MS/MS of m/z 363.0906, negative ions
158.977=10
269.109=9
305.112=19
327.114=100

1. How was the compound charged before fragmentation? [M+Cl]-
2. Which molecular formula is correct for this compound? C18H17FN2O3
3. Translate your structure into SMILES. CN1C(=O)CCc2cc(NC(=O)COc3ccc(F)cc3)ccc21
4. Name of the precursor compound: 2-(4-fluorophenoxy)-N-(1-methyl-2-oxo-1,2,3,4-tetrahydroquinolin-6-yl)acetamide
5. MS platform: Orbitrap ID-X
6. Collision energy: NCE 20%
